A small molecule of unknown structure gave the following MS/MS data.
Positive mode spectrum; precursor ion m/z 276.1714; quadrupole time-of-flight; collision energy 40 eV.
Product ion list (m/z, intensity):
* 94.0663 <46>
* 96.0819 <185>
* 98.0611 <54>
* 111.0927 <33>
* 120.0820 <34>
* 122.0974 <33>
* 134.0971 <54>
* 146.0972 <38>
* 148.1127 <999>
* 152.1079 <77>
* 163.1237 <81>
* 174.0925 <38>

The [M+H]+ assignment implies a neutral mass of 276.1714 - 1.0073 = 275.1641 Da.
Considering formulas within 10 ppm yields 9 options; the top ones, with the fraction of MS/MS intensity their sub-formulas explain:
C12H22FN3O3 -1.4 ppm, 26%
C15H21N3O2 +2.7 ppm, 100%
C10H22ClN7 +5.8 ppm, 25%
C8H18FN9O +8.3 ppm, 100%
C12H25N3O2S -9.5 ppm, 26%
Tie-break: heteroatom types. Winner C15H21N3O2 (+2.7 ppm, RDBE 7); runner-up C8H18FN9O needs more element kinds.
Working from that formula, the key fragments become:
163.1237 C10H15N2+, loss of C5H7NO2
152.1079 C9H14NO+, loss of C6H8N2O
148.1127 C10H14N+, loss of C5H8N2O2
134.0971 C9H12N+, loss of C6H10N2O2
98.0611 C5H8NO+, loss of C10H14N2O
96.0819 C6H10N+, loss of C9H12N2O2
94.0663 C6H8N+, loss of C9H14N2O2
Result: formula C15H21N3O2, SMILES CC#CCN1CCCC(O)(Cc2nc(C3CC3)no2)C1
